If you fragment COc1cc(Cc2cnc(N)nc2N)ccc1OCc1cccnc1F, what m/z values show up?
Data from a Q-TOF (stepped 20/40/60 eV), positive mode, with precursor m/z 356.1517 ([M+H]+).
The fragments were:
ABUNDANT (over 30%): 245.1036, 356.1524, 123.0669
LESS ABUNDANT (5 to 30%): 217.1084, 81.0447, 216.1005
LOW ABUNDANCE (up to 5%): 110.0591, 243.0881, 187.0975, 203.0922, 228.0767
